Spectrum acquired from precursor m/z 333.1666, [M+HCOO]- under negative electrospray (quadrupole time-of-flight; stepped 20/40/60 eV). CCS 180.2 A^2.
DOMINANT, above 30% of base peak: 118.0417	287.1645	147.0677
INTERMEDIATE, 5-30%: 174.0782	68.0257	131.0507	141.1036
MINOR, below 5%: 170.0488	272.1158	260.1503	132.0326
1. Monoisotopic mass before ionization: 288.1699
2. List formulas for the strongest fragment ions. 287.1645 C14H19N6O-; 174.0782 C8H8N5-; 147.0677 C7H7N4-; 118.0417 C6H4N3-; 68.0257 C2H2N3-
3. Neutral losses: CH2O2 (formic acid from the adduct) to 287.1645
4. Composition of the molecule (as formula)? C14H20N6O
5. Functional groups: urea; pyridine
6. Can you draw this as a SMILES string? CC(C)C(C)NC(=O)NCc1cccnc1-n1cncn1
